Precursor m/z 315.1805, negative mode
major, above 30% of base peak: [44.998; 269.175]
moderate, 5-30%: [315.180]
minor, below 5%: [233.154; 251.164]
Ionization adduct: [M+HCOO]-
Which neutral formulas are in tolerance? C16H27FS (+2.0 ppm), C8H23FN6O3 (+2.7 ppm), C15H26O4 (-3.0 ppm)
Determine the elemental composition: C15H26O4
Key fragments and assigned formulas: 269.175 C15H25O4-
What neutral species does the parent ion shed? CH2O2 (formic acid from the adduct) to 269.175
What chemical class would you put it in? Organic oxygen compounds > Organooxygen compounds > Alcohols and polyols
NP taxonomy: Terpenoids / Sesquiterpenoids
Substance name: 12-Hydroxy-6-epi-albrassitriol
Structure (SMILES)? C(O)C1=CC(O)C2C(C)(C)CCCC2(C)C1(O)CO
Documented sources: Aspergillus ustus
Instrument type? Orbitrap ID-X
Collision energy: 20% (normalized)
